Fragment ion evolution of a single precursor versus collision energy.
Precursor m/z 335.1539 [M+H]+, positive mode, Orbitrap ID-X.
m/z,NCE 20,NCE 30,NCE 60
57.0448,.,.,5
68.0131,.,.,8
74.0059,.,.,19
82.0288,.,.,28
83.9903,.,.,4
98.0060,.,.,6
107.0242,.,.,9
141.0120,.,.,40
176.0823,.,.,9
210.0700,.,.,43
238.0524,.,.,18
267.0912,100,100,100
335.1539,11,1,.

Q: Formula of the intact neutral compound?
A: C16H22N4O2S
Q: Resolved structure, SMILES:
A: CCCc1nc(SC2CCCC2)c2c(=O)n(C)c(=O)n(C)c2n1
Q: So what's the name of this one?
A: 5-(cyclopentylthio)-1,3-dimethyl-7-propylpyrimido[4,5-d]pyrimidine-2,4(1H,3H)-dione
